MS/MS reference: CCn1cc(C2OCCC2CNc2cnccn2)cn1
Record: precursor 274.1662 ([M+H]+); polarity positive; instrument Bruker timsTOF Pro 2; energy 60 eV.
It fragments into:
#m/z,INTENSITY
77.0391,12
79.0296,87
80.0500,34
81.0452,76
92.0498,8
93.0578,15
94.0655,47
106.0525,6
106.0654,11
107.0608,46
108.0561,100
109.0768,22
118.0533,7
118.0647,8
119.0611,24
121.0764,44
135.0922,30
136.0997,12
149.1080,6
167.1186,8
CCS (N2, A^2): 164.1
